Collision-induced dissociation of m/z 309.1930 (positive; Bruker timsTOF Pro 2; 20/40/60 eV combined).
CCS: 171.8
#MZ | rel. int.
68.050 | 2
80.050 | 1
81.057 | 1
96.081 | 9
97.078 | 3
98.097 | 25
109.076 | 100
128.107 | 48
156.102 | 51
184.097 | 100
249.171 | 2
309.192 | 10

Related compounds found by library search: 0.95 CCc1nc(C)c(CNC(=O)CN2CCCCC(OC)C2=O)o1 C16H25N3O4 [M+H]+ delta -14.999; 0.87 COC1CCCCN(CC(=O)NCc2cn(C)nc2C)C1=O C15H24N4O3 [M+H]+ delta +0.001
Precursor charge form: [M+H]+
Molecule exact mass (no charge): 308.1848
Suggest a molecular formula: C15H24N4O3
Major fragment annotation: 184.097 C9H14NO3+; 156.102 C8H14NO2+; 128.107 C7H14NO+; 109.076 C6H9N2+; 98.097 C6H12N+
Groups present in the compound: amide, lactam, methoxy, pyrazole
Assigned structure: COC1CCCCN(CC(=O)NCc2cc(C)nn2C)C1=O
